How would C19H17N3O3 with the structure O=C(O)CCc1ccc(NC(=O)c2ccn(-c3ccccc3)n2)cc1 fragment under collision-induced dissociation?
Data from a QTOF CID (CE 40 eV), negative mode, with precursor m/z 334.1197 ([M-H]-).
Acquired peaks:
# mz;INTENSITY
304.078;0.032
214.097;0.186
212.084;0.042
190.053;0.055
145.050;0.133
144.045;0.073
143.062;1.000
116.050;0.470
92.051;0.273
CCS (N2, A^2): 259.2
